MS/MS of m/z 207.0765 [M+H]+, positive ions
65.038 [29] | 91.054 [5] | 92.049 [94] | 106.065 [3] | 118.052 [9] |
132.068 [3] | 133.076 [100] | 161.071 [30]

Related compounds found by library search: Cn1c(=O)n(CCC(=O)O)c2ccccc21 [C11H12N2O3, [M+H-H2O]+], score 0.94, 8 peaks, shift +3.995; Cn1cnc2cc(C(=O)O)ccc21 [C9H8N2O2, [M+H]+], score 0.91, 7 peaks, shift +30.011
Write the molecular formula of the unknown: C10H10N2O3
Key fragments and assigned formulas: 161.071 C9H9N2O+, 133.076 C8H9N2+, 132.068 C8H8N2+, 118.052 C7H6N2+
Propose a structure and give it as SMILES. Cn1c(=O)n(CC(=O)O)c2ccccc21
MS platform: Orbitrap ID-X
Energy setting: NCE 60%
